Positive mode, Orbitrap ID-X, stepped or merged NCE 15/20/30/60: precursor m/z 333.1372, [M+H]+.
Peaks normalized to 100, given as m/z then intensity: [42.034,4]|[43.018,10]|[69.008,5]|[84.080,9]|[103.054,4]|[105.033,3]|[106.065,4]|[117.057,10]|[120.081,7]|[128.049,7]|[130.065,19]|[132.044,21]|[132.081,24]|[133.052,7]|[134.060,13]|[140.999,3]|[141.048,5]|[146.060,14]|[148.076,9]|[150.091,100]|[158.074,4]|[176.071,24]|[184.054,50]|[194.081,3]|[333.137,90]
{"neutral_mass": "332.1307", "precursor_ion": "C16H21N4O2S+", "fragments": "184.054 C7H10N3OS+, 150.091 C9H12NO+, 132.081 C9H10N+", "formula": "C16H20N4O2S", "rdbe": "9", "groups": "alcohol, urea, benzene ring", "smiles": "CCCCc1nnc(NC(=O)N2CC(CO)c3ccccc32)s1"}
